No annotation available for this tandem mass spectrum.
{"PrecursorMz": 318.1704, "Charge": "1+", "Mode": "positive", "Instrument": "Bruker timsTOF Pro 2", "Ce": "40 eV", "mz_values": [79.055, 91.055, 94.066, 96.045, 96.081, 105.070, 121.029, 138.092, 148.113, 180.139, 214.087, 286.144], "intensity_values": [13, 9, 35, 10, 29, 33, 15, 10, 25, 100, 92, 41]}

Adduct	[M+H]+
Neutral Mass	317.1627
Precursor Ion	C18H24NO4+
Fragments	286.144 C17H20NO3+; 214.087 C13H12NO2+; 180.139 C11H18NO+; 148.113 C10H14N+; 105.070 C8H9+
Neutral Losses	CH4O (methanol) to 286.144
Formula	C18H23NO4
Rdbe	8
Groups	carboxylic acid; methoxy; tertiary amine; benzene ring; pyrrolidine
Name	2-(2-{2-methoxy-4-azatricyclo[4.2.1.0,3,7]nonan-4-yl}ethoxy)benzoic acid
Smiles	COC1C2CC3CN(CCOc4ccccc4C(=O)O)C1C3C2
